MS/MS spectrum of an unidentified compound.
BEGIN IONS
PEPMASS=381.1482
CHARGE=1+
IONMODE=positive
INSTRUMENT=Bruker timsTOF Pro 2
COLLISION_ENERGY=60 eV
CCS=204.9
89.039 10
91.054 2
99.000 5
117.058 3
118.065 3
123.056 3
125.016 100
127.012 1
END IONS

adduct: [M+H]+
diagnostic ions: 125.016 = chlorobenzyl; 91.054 = benzyl/tropylium
formula: C21H21ClN4O
groups: amide, benzene ring, pyridine, pyrazole, aryl chloride
smiles: c1cccc(Cl)c1Cn1nc(C)c(C(=O)NC2CC2c2cccnc2)c1C
